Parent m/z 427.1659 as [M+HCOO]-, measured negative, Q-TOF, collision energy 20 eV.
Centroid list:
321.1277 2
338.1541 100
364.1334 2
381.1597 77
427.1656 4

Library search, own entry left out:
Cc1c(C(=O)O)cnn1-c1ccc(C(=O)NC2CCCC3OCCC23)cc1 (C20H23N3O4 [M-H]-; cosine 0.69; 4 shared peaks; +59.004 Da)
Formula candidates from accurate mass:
C17H26N4O4S (+0.6 ppm), C10H23F5N8S (-2.5 ppm), C16H28ClF5O2 (-5.5 ppm), C13H26N4O9 (-6.0 ppm), C14H22N8O5 (-9.5 ppm); 91 CHNOPSFCl formulas within 10 ppm
What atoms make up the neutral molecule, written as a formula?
C17H26N4O4S
Main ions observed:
381.1597 C17H25N4O4S-, 338.1541 C16H24N3O3S-
Unsaturation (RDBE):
7
Tentative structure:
CCS(=O)(=O)N1CCC(NC(=O)C(Cc2ccccc2)NC(N)=O)CC1
